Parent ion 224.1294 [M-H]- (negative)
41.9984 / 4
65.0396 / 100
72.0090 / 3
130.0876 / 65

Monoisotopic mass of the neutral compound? 225.1365. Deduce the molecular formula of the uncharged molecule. C12H19NO3. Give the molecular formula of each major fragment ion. 130.0876 C6H12NO2-; 65.0396 C5H5-; 41.9984 CNO-. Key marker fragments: 41.9984 = cyanate. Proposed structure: CC(C)(C)C(NC(=O)C1CC=CC1)C(=O)O. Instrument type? Orbitrap ID-X. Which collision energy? NCE 60.
